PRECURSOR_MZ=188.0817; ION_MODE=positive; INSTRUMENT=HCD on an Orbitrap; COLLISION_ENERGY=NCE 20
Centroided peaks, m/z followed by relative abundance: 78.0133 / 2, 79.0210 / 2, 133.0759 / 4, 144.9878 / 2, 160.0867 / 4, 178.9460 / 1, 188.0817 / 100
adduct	[M+H-H2O]+
formula	C10H11N3O2
groups	carboxylic acid, pyrazole, pyrimidine
smiles	Cc1cc(C)n2nc(C)c(C(=O)O)c2n1
